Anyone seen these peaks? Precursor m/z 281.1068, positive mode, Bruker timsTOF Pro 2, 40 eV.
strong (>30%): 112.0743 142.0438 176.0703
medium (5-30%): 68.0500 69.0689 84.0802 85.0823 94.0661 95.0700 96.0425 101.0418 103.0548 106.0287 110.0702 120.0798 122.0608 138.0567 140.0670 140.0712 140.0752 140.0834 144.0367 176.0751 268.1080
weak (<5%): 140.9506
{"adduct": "[M+H]+", "neutral_mass": "280.0994", "precursor_ion": "C12H17N4O2S+", "formula": "C12H16N4O2S", "rdbe": "7", "smiles": "CC1CC(C(=O)Nc2nc(C3CC3)ns2)CC(=O)N1"}
